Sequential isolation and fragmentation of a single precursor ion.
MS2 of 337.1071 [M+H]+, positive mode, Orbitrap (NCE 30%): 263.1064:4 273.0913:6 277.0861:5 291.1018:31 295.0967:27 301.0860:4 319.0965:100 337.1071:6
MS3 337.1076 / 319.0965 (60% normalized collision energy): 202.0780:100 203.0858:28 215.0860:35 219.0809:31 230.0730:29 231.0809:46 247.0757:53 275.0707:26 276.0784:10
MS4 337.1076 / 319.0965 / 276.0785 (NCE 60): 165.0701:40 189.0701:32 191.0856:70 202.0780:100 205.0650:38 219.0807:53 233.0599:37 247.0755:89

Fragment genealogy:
C20H17O5+, minus H2O gives C20H15O4+, minus C2H3O gives C18H12O3+
Q: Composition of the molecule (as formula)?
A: C20H16O5
Q: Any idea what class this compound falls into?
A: Phenylpropanoids and polyketides > Angucyclines
Q: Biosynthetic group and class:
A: Polyketides / Polycyclic aromatic polyketides / Angucyclines
Q: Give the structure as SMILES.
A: COc1cccc2c1C(=O)c1ccc3c(c1C2=O)C(=O)CC(C)(O)C3
Q: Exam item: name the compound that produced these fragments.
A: 8-O-methyltetrangomycin
